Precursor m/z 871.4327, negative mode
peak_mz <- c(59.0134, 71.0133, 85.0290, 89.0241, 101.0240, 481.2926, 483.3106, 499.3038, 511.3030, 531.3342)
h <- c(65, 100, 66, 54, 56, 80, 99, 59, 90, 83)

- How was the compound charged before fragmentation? [M+HCOO]-
- What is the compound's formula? C42H66O16
- Product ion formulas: 531.3342 C31H47O7-, 483.3106 C30H43O5-, 71.0133 C3H3O2-
- Hydrogen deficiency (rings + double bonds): 10
- Compound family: Prenol lipids / Triterpenoids
- What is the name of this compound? Esculentoside A
- Translate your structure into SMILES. COC(=O)C1(C)CCC2(C(=O)O)CCC3(C)C(=CCC4C5(C)CC(O)C(OC6OCC(OC7OC(CO)C(O)C(O)C7O)C(O)C6O)C(C)(CO)C5CCC43C)C2C1
- Anyone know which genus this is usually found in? Phytolacca
- MS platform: Orbitrap ID-X
- Energy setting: NCE 60
